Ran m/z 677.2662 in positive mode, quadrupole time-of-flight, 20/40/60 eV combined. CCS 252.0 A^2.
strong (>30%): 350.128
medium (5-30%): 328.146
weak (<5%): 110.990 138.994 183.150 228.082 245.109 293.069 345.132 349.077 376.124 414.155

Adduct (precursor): [2M+Na]+
What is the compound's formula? C18H18FN3O2
Formula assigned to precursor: C36H36F2N6NaO4+
Equivalents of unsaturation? 11
Structure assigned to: N-(3-{[(cyclopropylcarbamoyl)amino]methyl}phenyl)-3-fluorobenzamide
Proposed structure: O=C(NCc1cccc(NC(=O)c2cccc(F)c2)c1)NC1CC1
